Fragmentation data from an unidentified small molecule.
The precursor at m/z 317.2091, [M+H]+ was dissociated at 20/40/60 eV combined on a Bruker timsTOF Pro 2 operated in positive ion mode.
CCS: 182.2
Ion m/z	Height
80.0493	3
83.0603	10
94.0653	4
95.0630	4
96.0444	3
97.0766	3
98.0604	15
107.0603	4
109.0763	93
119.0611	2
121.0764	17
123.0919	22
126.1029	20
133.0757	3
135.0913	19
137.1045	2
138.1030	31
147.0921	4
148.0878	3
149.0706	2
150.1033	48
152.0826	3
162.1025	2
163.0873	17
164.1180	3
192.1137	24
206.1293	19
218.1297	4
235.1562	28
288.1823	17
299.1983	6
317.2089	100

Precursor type [M+H]+; M(neutral) = 317.2091 - 1.0073 = 316.2018 Da.
For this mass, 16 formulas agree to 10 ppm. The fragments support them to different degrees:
C13H25FN6O2 -1.5 ppm, 76%
C16H24N6O +2.1 ppm, 99%
C14H29N4O2P -3.1 ppm, 75%
C15H28N2O5 +6.3 ppm, 59%
C13H28N6OS -8.6 ppm, 69%
Fragment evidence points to C16H24N6O; deviation +2.1 ppm, 8 rings plus double bonds.
Peak-by-peak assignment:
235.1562 C12H19N4O+, loss of C4H6N2
192.1137 C10H14N3O+, loss of C6H11N3
150.1033 C8H12N3+, loss of C8H13N3O
138.1030 C7H12N3+, loss of C9H13N3O
126.1029 C6H12N3+, loss of C10H13N3O
123.0919 C7H11N2+, loss of C9H14N4O
109.0763 C6H9N2+, loss of C10H16N4O
Which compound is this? (3R,4S)-4-(1,5-dimethyl-1H-pyrazol-4-yl)-N-[2-(4-methyl-1H-pyrazol-1-yl)ethyl]pyrrolidine-3-carboxamide, C16H24N6O, SMILES Cc1cnn(CCNC(=O)C2CNCC2c2cnn(C)c2C)c1.
